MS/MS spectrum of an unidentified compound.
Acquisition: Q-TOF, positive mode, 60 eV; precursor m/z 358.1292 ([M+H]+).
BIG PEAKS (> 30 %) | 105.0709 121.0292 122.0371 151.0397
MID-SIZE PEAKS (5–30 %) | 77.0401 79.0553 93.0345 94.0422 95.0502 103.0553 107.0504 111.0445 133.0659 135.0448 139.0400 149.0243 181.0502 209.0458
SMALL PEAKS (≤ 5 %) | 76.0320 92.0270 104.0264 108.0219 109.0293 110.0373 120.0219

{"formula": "C19H19NO6", "smiles": "COc1ccc(C(=O)NC2COc3ccccc3C2)cc1OCC(=O)O"}
